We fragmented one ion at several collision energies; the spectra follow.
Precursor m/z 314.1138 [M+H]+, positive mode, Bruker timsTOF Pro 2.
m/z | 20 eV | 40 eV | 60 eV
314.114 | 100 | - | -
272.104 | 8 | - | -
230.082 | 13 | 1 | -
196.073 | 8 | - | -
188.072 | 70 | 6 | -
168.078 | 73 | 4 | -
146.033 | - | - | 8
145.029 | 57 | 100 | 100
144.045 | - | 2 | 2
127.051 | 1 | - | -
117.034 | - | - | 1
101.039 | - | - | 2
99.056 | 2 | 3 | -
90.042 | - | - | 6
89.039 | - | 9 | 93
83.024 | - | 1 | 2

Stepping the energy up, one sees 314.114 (C16H16N3O4+) lose its lead to 145.029 (C9H5O2+).
Question: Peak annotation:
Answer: 230.082 C13H12NO3+; 188.072 C11H10NO2+; 168.078 C7H10N3O2+; 145.029 C9H5O2+; 89.039 C7H5+
Question: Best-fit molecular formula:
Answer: C16H15N3O4
Question: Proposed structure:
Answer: Cc1nnc(C2CN(C(=O)c3cc4ccccc4o3)CCO2)o1
